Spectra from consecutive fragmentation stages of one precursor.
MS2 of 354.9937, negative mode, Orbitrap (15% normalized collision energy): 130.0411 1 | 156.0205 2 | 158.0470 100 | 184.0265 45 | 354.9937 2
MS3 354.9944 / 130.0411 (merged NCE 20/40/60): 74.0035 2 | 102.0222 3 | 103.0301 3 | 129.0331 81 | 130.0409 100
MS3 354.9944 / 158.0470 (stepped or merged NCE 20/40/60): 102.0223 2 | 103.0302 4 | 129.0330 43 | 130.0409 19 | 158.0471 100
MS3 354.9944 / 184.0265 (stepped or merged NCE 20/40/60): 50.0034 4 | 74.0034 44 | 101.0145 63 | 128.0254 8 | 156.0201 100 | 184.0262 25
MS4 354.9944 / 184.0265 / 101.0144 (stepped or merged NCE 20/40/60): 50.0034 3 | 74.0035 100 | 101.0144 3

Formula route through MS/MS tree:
C14H8BrN6O-, minus C7H4BrNO gives C7H4N5-
C14H8BrN6O-, minus C6H6BrN gives C8H2N5O-, minus C2HN3O gives C6HN2-
Which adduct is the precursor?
[M-H]-
Elemental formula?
C14H9BrN6O
Write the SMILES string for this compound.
N#Cc1ccc(NC(=O)Nc2ccccc2Br)c2n[nH]nc12
